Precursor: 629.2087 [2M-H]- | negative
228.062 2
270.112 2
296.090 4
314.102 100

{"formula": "C15H16F3NO3", "fragments": "296.090 C15H13F3NO2-", "smiles": "O=C(O)CCCNC(=O)C1CC1c1ccccc1C(F)(F)F", "instrument": "Bruker timsTOF Pro 2", "collision_energy": "40 eV", "ccs": "235.2"}
